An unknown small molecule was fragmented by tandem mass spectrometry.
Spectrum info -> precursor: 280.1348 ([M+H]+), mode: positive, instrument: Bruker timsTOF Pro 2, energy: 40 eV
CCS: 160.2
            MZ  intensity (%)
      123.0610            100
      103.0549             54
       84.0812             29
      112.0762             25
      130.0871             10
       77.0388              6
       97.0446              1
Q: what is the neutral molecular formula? C15H18FNO3
Structure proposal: CC(C(=O)N1CCCC(C(=O)O)C1)c1cccc(F)c1
